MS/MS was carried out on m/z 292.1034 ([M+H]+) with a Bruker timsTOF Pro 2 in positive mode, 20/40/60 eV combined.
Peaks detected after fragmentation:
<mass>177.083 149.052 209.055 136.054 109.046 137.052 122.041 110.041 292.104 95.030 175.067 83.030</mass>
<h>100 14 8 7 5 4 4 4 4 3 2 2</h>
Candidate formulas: C12H21NO3S2 (-0.6 ppm), C10H15F2N5OS (-1.4 ppm), C13H14FN5S (+2.5 ppm), C11H16F2N3O2P (+4.5 ppm), C13H9N9 (-6.8 ppm); 31 CHNOPSFCl formulas within 10 ppm
Assigned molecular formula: C13H14FN5S
Identify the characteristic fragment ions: 109.046 = fluorobenzyl
Structure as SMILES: CCn1c(CSc2nncn2C)nc2cc(F)ccc21
Can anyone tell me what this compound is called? 1-ethyl-5-fluoro-2-{[(4-methyl-4H-1,2,4-triazol-3-yl)sulfanyl]methyl}-1H-1,3-benzodiazole
